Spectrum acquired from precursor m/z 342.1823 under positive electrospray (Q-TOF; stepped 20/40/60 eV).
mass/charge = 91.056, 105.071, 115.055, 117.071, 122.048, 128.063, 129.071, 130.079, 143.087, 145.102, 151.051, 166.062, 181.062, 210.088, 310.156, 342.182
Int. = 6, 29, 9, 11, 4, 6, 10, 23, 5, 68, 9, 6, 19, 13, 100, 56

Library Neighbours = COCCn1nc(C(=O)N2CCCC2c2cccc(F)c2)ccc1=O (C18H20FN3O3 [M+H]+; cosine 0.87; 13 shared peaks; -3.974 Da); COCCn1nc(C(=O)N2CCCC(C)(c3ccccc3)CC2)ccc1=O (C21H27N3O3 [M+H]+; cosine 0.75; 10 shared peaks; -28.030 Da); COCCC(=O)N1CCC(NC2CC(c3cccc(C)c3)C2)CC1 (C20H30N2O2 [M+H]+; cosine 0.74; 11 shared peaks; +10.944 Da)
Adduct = [M+H]+
Formula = C19H23N3O3
Diagnostic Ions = 91.056 = benzyl/tropylium
Smiles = O=C(c1ccc(=O)n(CCOC)n1)N1CCCC1c1cccc(C)c1
